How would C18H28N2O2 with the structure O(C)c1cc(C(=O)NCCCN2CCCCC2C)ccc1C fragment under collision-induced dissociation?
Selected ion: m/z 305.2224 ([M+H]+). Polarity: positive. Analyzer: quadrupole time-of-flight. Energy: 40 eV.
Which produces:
149.0608 [100] = C9H9O2+; 206.1185 [28] = C12H16NO2+; 121.0655 [6] = C8H9O+; 91.0548 [4] = C7H7+
